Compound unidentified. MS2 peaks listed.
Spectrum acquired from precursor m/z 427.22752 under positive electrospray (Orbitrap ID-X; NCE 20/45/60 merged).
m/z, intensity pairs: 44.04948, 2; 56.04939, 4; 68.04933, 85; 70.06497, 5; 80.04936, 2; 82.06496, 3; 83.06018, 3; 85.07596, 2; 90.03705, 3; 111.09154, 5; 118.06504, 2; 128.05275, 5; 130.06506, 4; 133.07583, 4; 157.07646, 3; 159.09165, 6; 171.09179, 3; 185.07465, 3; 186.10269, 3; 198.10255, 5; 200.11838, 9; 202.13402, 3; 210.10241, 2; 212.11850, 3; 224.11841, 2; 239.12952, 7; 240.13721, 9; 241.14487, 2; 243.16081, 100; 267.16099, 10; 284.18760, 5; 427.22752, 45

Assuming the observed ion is [M+H]+, M is 427.22752 - 1.0073 = 426.2202 Da.
Q: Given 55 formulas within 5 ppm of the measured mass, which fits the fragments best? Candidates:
C22H30N6OS +0.1 ppm, 99%
C20H32FN4O3P +1.5 ppm, 93%
C19H31FN6O2S -2.5 ppm, 96%
C19H28F2N6O3 +2.7 ppm, 93%
C17H25F3N10 -3.1 ppm, 95%
Formula C22H30N6OS matches the most product ion signal (+0.1 ppm, 11 rings plus double bonds).
Going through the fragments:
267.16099 C16H19N4+, loss of C6H12N2OS
243.16081 C14H19N4+, loss of C8H12N2OS
239.12952 C14H15N4+, loss of C8H16N2OS
200.11838 C12H14N3+, loss of C10H17N3OS
159.09165 C10H11N2+, loss of C12H20N4OS
70.06497 C4H8N+, loss of C18H23N5OS; pyrrolinium (proline/pyrrolidine immonium)
68.04933 C4H6N+, loss of C18H25N5OS
Annotated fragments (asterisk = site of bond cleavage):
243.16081 *N1CCN(c2cc(C)nn2-c2ccccc2)CC1
239.12952 *N1CCN(c2cc(C)nn2-c2ccccc2)CC1
159.09165 *c1cc(C)nn1-c1ccccc1
70.06497 *C1CNC(*)C1
Compound: Teneligliptin. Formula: C22H30N6OS. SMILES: O=C(C1CC(N2CCN(c3cc(C)nn3-c3ccccc3)CC2)CN1)N1CCSC1.
